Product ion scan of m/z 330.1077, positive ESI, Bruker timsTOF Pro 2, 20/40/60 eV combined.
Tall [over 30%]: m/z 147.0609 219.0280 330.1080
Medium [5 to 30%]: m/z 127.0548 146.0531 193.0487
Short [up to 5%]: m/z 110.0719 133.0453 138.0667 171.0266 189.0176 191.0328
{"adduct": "[M+H]+", "neutral_mass": "329.0998", "candidate_formulas": "C17H16FN3OS (+1.9 ppm), C17H19N3S2 (-4.9 ppm), C12H22F2NO3PS (-6.6 ppm), C10H17F2N3O7 (-9.2 ppm); 60 CHNOPSFCl formulas within 10 ppm", "formula": "C17H16FN3OS", "precursor_ion": "C17H17FN3OS+", "rdbe": "11", "smiles": "CCn1cc(NC(=O)c2cc(-c3ccc(F)cc3)c(C)s2)cn1"}
